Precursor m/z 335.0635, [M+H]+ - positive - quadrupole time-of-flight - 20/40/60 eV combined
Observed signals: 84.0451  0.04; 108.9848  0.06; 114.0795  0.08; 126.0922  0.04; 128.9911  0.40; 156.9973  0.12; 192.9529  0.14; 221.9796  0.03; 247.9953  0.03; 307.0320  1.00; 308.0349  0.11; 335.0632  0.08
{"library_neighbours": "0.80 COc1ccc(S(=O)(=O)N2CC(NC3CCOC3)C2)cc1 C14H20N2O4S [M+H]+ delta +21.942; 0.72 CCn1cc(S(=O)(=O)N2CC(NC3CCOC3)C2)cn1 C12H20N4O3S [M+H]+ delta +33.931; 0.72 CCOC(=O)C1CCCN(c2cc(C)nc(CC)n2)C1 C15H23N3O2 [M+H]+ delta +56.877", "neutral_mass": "334.0554", "candidate_formulas": "C13H16ClFN2O3S (+2.4 ppm), C11H21ClFO4PS (-2.5 ppm), C15H15N2O3PS (+6.4 ppm), C8H14ClF3N6OS (-8.4 ppm), C12H13F2N2O5P (+9.6 ppm); 111 CHNOPSFCl formulas within 10 ppm", "formula": "C13H16ClFN2O3S", "precursor_ion": "C13H17ClFN2O3S+", "groups": "secondary amine; sulfonamide; benzene ring; aryl fluoride; aryl chloride", "name": "1-(2-chloro-5-fluorobenzenesulfonyl)-N-(oxolan-3-yl)azetidin-3-amine", "smiles": "O=S(=O)(c1cc(F)ccc1Cl)N1CC(NC2CCOC2)C1"}
